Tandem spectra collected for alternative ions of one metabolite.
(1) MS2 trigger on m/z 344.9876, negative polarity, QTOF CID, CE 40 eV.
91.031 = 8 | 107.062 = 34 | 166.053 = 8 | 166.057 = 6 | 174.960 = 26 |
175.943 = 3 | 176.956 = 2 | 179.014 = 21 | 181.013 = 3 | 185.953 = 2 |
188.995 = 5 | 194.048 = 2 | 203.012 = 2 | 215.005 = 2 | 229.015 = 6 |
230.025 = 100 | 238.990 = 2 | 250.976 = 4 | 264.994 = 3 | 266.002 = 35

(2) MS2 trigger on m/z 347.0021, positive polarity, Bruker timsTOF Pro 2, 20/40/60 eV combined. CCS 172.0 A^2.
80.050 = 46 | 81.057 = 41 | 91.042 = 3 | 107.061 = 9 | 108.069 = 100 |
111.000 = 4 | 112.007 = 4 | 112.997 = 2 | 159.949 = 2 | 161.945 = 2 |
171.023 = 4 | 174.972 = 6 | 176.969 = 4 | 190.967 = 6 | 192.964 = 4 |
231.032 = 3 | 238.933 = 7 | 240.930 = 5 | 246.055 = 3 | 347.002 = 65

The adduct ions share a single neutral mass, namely 345.9949 from 344.9876 as [M-H]-, 345.9948 from 347.0021 as [M+H]+.
{"formula": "C13H12Cl2N2O3S", "fragments": "from the [M+H]+ precursor, 238.933 C7H5Cl2O3S+; 174.972 C7H5Cl2O+; 108.069 C6H8N2+; 107.061 C6H7N2+; 80.050 C5H6N+", "smiles": "COc1cc(Cl)c(S(=O)(=O)Nc2cccc(C)n2)cc1Cl"}
